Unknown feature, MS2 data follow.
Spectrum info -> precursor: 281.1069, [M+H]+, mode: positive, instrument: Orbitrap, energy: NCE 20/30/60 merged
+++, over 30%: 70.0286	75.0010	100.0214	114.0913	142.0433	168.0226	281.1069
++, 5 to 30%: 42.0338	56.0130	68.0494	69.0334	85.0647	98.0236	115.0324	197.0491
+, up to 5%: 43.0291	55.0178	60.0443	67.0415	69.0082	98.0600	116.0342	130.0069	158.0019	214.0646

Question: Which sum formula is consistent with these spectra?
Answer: C12H16N4O2S
Question: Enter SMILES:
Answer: O=C(Nc1nc(C2CC2)ns1)N1CCC2(O)CC2C1
Question: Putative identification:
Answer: rac-(1R,6R)-N-(3-cyclopropyl-1,2,4-thiadiazol-5-yl)-6-hydroxy-3-azabicyclo[4.1.0]heptane-3-carboxamide
